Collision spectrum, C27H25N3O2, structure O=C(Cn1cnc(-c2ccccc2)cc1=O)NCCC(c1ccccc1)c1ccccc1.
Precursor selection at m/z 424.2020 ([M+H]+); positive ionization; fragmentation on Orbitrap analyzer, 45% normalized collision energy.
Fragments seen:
(173.071; 100) (213.066; 94) (203.081; 68) (55.018; 49) (185.071; 42) (146.060; 30) (91.054; 16) (424.201; 15)
